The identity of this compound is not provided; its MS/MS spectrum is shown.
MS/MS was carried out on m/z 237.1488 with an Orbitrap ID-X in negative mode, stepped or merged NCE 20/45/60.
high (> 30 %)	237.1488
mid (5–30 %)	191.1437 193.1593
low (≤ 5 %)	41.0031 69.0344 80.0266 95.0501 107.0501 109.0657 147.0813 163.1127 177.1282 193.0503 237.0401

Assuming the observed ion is [M-H]-, M is 237.1488 + 1.0073 = 238.1561 Da.
Mass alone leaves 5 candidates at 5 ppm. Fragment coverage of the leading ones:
C9H23ClN4O +0.2 ppm, 13%
C8H23N4O2P +0.9 ppm, 48%
C12H24F2S -2.5 ppm, 0%
C7H19FN6O2 +3.0 ppm, 26%
C14H22O3 -3.4 ppm, 97%
Given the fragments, C14H22O3 is the most plausible formula (-3.4 ppm; RDBE 4).
Explaining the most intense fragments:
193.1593 C13H21O-, loss of carbon dioxide (CO2)
191.1437 C13H19O-, loss of formic acid (or H2O + CO) (CH2O2)
163.1127 C11H15O-, loss of C3H6O2 (methyl acetate or propionic acid)
107.0501 C7H7O-, loss of C7H14O2
69.0344 C4H5O-, loss of C10H16O2
The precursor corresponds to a C14H22O3 species with structure C1(C(=O)O)=CC2(C)CCCC(C)(C)C2CC1O.
Chemical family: Organic acids and derivatives > Hydroxy acids and derivatives > Beta hydroxy acids and derivatives
